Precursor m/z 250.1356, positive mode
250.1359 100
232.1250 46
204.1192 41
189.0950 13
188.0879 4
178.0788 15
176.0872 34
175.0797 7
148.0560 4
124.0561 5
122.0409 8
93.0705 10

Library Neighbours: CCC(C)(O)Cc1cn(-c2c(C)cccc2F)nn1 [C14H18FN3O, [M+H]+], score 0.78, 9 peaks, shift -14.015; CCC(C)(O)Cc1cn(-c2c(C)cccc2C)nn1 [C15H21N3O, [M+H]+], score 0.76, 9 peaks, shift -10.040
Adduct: [M+H]+
Formula: C13H16FN3O
Precursor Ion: C13H17FN3O+
Fragments: 232.1250 C13H15FN3+, 178.0788 C9H9FN3+
Groups: alcohol; benzene ring; aryl fluoride
Smiles: c1c(CC(C)(O)CC)nnn1-c1ccccc1F
Instrument: Bruker timsTOF Pro 2
Collision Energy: 20 eV
Ccs: 154.2
